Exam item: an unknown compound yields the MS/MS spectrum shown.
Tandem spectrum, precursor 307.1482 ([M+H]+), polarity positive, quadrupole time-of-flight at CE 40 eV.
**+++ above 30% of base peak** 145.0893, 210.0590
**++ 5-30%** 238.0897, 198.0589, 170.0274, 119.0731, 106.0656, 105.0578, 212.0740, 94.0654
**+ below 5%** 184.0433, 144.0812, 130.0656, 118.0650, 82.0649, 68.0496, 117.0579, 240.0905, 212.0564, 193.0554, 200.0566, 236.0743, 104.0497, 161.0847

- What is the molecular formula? C16H22N2O2S
- Best-matching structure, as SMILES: CCS(=O)(=O)c1ccc(N2CCC(N3CC=CC3)C2)cc1
